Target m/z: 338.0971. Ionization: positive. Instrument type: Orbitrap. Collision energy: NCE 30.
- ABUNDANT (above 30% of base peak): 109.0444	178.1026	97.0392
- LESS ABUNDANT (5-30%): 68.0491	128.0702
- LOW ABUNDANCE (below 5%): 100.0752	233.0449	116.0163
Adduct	[M+H]+
Candidate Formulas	C15H16FN3O3S (+0.5 ppm), C26H11N (+2.0 ppm), C12H17F2N3O4S (-2.8 ppm), C12H14F3N3O5 (+3.8 ppm), C10H16F5N3O2S (+4.4 ppm); 42 CHNOPSFCl formulas within 5 ppm
Formula	C15H16FN3O3S
Fragments	109.0444 C7H6F+; 97.0392 C4H5N2O+; 68.0491 C4H6N+
Smiles	O=S(=O)(Cc1cccc(F)c1)N1CCC(Oc2cccnn2)C1
